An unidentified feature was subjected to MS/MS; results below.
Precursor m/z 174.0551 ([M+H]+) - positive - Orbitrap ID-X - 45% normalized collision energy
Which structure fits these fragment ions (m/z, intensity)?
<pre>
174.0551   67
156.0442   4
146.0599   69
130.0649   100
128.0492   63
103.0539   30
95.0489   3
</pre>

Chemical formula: C10H7NO2. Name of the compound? Isoquinoline-4-carboxylic acid. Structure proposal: O=C(O)c1cncc2ccccc12.
